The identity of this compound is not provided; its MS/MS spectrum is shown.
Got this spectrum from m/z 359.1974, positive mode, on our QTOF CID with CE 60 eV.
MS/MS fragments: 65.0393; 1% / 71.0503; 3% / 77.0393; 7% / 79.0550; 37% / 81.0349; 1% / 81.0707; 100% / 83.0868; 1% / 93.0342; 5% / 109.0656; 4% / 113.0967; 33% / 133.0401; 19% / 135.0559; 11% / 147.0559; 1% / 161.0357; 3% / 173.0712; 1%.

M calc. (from [M+H]+): 359.1974 - 1.0073 = 358.1901 Da
Note: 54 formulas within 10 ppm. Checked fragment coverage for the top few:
C13H26N8O2S +0.5 ppm, 97%
C20H26N2O4 +2.4 ppm, 99%
C18H23FN6O -4.5 ppm, 98%
C14H27N6O3P +5.3 ppm, 98%
Fragment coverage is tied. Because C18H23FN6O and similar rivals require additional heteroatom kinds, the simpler C20H26N2O4 is chosen (+2.4 ppm; RDBE 9).
Product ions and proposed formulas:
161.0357 C8H5N2O2+, loss of C12H22O2
135.0559 C7H7N2O+, loss of C13H20O3
133.0401 C7H5N2O+, loss of C13H22O3
113.0967 C7H13O+, loss of C13H14N2O3
93.0342 C6H5O+, loss of C14H22N2O3
81.0707 C6H9+, loss of C14H18N2O4
79.0550 C6H7+, loss of C14H20N2O4
77.0393 C6H5+, loss of C14H22N2O4; phenyl
71.0503 C4H7O+, loss of C16H20N2O3
Everything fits 5-(1-methoxycyclohexyl)-3-[4-(oxan-4-yloxy)phenyl]-1,2,4-oxadiazole, C20H26N2O4, SMILES COC1(c2nc(-c3ccc(OC4CCOCC4)cc3)no2)CCCCC1.
